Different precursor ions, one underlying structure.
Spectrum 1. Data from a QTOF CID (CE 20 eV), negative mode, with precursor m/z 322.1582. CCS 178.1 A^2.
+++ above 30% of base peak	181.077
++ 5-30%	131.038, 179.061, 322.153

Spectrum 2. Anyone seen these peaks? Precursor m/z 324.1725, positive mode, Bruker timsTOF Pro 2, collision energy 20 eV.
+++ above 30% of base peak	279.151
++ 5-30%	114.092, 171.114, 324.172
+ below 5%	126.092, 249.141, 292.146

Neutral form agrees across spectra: 323.1655 from 322.1582 as [M-H]-, 323.1652 from 324.1725 as [M+H]+.
1. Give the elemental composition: C16H22FN3O3
2. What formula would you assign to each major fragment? from the [M+H]+ precursor, 292.146 C15H19FN3O2+; 279.151 C15H20FN2O2+; 171.114 C8H15N2O2+; 114.092 C6H12NO+
3. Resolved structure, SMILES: COCC1(C(N)=O)CCCN1CC(=O)NCc1ccccc1F
4. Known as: 1-({[(2-fluorophenyl)methyl]carbamoyl}methyl)-2-(methoxymethyl)pyrrolidine-2-carboxamide
